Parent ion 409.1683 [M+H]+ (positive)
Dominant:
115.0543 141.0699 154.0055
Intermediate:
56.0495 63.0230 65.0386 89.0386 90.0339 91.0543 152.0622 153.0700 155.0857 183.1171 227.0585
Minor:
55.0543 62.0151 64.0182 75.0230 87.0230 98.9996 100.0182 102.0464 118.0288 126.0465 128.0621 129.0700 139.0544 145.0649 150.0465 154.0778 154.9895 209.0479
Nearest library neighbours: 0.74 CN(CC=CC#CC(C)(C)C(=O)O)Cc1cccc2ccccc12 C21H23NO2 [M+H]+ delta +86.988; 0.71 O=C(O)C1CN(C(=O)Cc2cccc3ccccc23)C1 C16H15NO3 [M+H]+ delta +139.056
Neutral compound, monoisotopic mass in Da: 408.1605
What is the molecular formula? C24H25ClN2O2
Q: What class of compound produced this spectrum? Benzenoids > Naphthalenes
Canonical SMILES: CC(C)(Cc1ccc2ccccc2c1)NCC(O)COc1cccc(Cl)c1C#N
Instrument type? Orbitrap ID-X, MSn scans merged into one pseudo-MS2
Energy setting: NCE 20/30/40/60 merged
